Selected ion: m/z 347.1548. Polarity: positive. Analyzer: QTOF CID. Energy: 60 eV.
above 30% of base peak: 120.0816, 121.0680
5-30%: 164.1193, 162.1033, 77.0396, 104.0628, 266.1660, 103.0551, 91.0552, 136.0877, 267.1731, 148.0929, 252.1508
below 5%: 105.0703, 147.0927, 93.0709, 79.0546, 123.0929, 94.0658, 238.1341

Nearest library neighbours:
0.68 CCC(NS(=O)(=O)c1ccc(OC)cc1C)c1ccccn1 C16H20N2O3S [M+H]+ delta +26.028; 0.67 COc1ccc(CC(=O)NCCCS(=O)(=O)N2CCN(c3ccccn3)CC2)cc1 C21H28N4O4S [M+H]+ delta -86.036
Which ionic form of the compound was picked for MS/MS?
[M+H]+
What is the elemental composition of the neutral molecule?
C17H22N4O2S
Key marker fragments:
91.0552 = benzyl/tropylium, 77.0396 = phenyl
Groups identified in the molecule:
sulfonamide; benzene ring; pyrimidine
Q: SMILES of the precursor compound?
Cc1cc(CNc2nc(C)nc3c2CCCC3)ccc1S(N)(=O)=O
Record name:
2-methyl-4-{[(2-methyl-5,6,7,8-tetrahydroquinazolin-4-yl)amino]methyl}benzene-1-sulfonamide
